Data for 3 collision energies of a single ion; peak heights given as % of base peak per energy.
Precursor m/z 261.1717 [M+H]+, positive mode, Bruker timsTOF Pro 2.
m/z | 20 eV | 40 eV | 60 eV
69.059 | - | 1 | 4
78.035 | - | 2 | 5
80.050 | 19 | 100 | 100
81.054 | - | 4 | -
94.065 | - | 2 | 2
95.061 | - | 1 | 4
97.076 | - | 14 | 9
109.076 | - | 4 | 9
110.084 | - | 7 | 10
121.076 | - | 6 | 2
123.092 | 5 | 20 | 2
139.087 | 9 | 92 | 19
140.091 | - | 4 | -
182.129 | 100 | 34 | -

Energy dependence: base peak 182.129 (C9H16N3O+) at low CE -> 80.050 (C5H6N+) at high CE.
1. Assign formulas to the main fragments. 182.129 C9H16N3O+, 139.087 C7H11N2O+, 123.092 C7H11N2+, 97.076 C5H9N2+, 80.050 C5H6N+
2. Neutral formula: C14H20N4O
3. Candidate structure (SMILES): Cc1n[nH]c(C)c1C1COCCN1Cc1cc[nH]c1
